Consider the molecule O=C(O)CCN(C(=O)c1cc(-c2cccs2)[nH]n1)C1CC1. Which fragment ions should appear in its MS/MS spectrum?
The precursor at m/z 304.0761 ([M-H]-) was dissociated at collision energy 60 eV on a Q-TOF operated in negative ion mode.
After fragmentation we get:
64.0078 : 3% [C3N2-]
65.0153 : 100% [C3HN2-]
82.9956 : 30% [C4H3S-]
95.0621 : 3%
107.9918 : 83%
107.9964 : 15%
146.9903 : 4%
148.0093 : 2%
149.0165 : 20% [C7H5N2S-]
149.0210 : 4%
